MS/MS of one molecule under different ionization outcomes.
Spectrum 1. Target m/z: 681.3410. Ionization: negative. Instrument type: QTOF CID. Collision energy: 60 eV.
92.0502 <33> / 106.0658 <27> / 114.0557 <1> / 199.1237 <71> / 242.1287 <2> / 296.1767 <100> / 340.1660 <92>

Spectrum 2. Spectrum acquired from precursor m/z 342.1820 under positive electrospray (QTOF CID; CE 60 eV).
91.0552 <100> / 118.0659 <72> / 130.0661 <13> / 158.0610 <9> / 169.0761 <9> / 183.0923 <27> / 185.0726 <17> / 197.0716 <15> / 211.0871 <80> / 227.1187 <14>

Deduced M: 341.1741 from 681.3410 as [2M-H]-, 341.1747 from 342.1820 as [M+H]+.
formula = C19H23N3O3
fragments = from the [2M-H]- precursor, 340.1660 C19H22N3O3-, 296.1767 C18H22N3O-, 199.1237 C13H15N2-, 92.0502 C6H6N-
name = 1-[1-(4-methylphenyl)-5-(propan-2-yl)-1H-pyrazole-4-carbonyl]pyrrolidine-3-carboxylic acid
smiles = Cc1ccc(-n2ncc(C(=O)N3CCC(C(=O)O)C3)c2C(C)C)cc1
